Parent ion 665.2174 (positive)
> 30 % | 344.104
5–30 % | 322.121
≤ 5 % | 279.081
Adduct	[2M+Na]+
Formula	C15H19N3O3S
Fragments	344.104 C15H19N3NaO3S+
Instrument	Bruker timsTOF Pro 2
Collision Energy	60 eV
Ccs	237.4
